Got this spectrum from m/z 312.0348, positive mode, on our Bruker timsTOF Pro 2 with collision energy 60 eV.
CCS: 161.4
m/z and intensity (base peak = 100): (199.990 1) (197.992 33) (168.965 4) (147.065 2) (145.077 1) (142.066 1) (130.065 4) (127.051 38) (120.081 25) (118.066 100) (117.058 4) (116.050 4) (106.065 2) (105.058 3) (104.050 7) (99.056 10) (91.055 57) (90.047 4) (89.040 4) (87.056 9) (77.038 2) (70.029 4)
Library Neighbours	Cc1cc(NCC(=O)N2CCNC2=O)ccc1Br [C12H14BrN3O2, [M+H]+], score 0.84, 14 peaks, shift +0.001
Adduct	[M+H]+
Formula	C12H14BrN3O2
Fragments	197.992 C8H9BrN+; 127.051 C5H7N2O2+; 120.081 C8H10N+; 118.066 C8H8N+; 104.050 C7H6N+; 99.056 C4H7N2O+; 91.055 C7H7+; 87.056 C3H7N2O+
Smiles	N1CCN(C(=O)CNc2cc(C)ccc2Br)C1=O
